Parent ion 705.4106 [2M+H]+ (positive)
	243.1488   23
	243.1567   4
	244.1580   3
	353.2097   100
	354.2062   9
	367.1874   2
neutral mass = 352.2012
formula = C19H24N6O
fragments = 353.2097 C19H25N6O+, 243.1488 C15H19N2O+
smiles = COc1ccc2[nH]cc(C3CCN(Cc4nnnn4C4CC4)CC3)c2c1
instrument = Bruker timsTOF Pro 2
collision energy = 20 eV
ccs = 259.5
